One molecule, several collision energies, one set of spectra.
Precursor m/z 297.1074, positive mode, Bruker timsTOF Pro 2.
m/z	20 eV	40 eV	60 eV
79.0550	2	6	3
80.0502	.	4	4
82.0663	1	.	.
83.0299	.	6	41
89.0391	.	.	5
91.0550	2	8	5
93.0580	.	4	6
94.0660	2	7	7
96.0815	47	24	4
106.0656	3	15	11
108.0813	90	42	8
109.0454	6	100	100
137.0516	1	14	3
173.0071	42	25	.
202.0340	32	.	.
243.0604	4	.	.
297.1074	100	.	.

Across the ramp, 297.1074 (C14H18FN2O2S+) is the base peak at the low end and 109.0454 (C7H6F+) at the high end.
Question: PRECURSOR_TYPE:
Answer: [M+H]+
Question: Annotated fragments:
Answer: 202.0340 C8H9FNO2S+; 173.0071 C7H6FO2S+; 109.0454 C7H6F+; 108.0813 C7H10N+; 106.0656 C7H8N+; 96.0815 C6H10N+
Question: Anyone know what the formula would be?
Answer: C14H17FN2O2S
Question: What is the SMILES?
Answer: c1(C)ccc(S(=O)(=O)N(CCC#N)CC2CC2)cc1F
